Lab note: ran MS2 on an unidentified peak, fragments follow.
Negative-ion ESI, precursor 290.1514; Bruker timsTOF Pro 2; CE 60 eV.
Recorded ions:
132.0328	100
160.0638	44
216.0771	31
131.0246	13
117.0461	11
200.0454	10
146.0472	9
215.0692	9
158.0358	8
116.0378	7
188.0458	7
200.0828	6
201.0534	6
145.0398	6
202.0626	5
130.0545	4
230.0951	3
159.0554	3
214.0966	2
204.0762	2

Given [M-H]-, one obtains M = 290.1514 + 1.0073 = 291.1587 Da.
Of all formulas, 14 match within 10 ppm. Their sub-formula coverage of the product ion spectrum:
C15H21N3O3 +1.3 ppm, 97%
C13H26NO4P -4.4 ppm, 80%
C9H22N7O2P +4.9 ppm, 80%
C8H18FN9O2 +6.6 ppm, 86%
Top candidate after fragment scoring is C15H21N3O3 at +1.3 ppm with RDBE 7.
Taking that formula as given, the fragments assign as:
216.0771 C11H10N3O2-, loss of C4H10O
200.0454 C10H6N3O2-, loss of C5H14O
160.0638 C9H8N2O-, loss of C6H12NO2
146.0472 C8H6N2O-, loss of C7H14NO2
132.0328 C7H4N2O-, loss of C8H16NO2
131.0246 C7H3N2O-, loss of C8H17NO2
117.0461 C7H5N2-, loss of C8H15NO3
Substructures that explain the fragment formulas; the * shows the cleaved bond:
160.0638 *c1ccc2c(c1)[nH]c(=O)n2CC
146.0472 *Cn1c(=O)[nH]c2cc(*)ccc21
132.0328 *c1ccc2c(c1)[nH]c(=O)n2*
131.0246 *c1ccc2c(c1)[nH]c(=O)n2*
These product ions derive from CCN(CCOC)C(=O)c1ccc2c(c1)[nH]c(=O)n2CC, molecular formula C15H21N3O3.
